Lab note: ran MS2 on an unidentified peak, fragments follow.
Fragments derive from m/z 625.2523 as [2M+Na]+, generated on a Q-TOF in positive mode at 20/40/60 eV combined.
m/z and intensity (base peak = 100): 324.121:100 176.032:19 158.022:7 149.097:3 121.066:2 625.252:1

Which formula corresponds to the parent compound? C17H19NO4. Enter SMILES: COc1ccc(C(C)COC(=O)c2ccc(C)[nH]c2=O)cc1. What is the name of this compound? 2-(4-methoxyphenyl)propyl 6-methyl-2-oxo-1,2-dihydropyridine-3-carboxylate.
